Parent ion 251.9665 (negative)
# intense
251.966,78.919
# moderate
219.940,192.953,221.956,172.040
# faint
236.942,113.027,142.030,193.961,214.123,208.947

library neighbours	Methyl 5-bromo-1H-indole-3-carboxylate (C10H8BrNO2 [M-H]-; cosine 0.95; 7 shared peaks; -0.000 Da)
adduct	[M-H]-
formula	C10H8BrNO2
fragments	221.956 C9H5BrNO-; 219.940 C9H3BrNO-; 192.953 C8H4BrN-; 172.040 C10H6NO2-; 78.919 Br-
diagnostic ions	78.919 = bromide
class	Indoles and derivatives
groups	ester, methoxy, benzene ring, indole, aryl bromide
smiles	COC(=O)c1c[nH]c2cc(Br)ccc12
name	Methyl 6-bromo-1H-indole-3-carboxylate
reported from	Iotrochota purpurea
instrument	Orbitrap ID-X, MSn scans merged into one pseudo-MS2
collision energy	NCE 20/40/45/60 merged
